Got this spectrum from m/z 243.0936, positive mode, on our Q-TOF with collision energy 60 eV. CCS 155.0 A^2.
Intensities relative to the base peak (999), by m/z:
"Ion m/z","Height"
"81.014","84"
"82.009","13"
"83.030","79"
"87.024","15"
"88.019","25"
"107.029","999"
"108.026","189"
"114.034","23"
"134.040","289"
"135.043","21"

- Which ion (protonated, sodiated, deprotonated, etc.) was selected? [M+H]+
- Give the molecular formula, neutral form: C14H11FN2O
- Deduced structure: Cc1cccn(Cc2ccc(C#N)cc2F)c1=O
